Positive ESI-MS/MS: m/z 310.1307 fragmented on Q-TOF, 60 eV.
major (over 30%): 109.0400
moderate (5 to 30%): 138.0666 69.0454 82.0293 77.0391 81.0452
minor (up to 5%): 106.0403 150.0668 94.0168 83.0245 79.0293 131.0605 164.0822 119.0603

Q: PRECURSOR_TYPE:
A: [M+H]+
Q: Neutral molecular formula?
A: C16H15N5O2
Q: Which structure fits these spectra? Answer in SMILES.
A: COc1ccnc(N2CC(c3nc(-c4ccccc4)no3)C2)n1
Q: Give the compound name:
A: 4-methoxy-2-[3-(3-phenyl-1,2,4-oxadiazol-5-yl)azetidin-1-yl]pyrimidine
